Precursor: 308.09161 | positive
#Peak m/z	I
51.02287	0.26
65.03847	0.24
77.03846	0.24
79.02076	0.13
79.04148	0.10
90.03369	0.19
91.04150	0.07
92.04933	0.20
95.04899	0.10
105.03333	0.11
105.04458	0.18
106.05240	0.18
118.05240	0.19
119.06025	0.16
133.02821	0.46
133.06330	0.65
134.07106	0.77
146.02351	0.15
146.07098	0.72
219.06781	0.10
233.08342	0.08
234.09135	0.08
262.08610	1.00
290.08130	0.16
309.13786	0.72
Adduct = [M+H-H2O]+
Candidate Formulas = C18H15NO5 (-0.4 ppm), C12H16N5O4P (+2.8 ppm), C19H19NS2 (-3.1 ppm), C13H15F4NO4 (+3.6 ppm), C15H16FNO6 (-3.9 ppm); 32 CHNOPSFCl formulas within 5 ppm
Formula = C18H15NO5
Precursor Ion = C18H14NO4+
Fragments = 262.08610 C17H12NO2+; 133.02821 C8H5O2+; 51.02287 C4H3+
Groups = carboxylic acid; lactone; amide; benzene ring
Smiles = CC1(C(=O)Nc2ccccc2C(=O)O)Cc2ccccc2C(=O)O1
Instrument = Orbitrap ID-X, MSn scans merged into one pseudo-MS2
Collision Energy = merged NCE 20/40/45/60
